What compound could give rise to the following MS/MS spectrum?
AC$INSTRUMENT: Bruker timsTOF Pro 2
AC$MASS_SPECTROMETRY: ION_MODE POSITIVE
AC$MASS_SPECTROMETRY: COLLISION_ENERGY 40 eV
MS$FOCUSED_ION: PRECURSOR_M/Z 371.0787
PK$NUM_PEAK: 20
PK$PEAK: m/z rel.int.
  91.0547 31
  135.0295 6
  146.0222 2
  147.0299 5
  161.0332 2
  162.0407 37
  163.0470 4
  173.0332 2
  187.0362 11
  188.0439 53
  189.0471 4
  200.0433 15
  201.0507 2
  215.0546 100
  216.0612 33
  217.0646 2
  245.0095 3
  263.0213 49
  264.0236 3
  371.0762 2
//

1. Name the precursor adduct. [M+H]+
2. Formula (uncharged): C15H13F3N4O2S
3. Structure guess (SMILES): O=S(=O)(Cc1ccccc1)NCc1nnc2ccc(C(F)(F)F)cn12
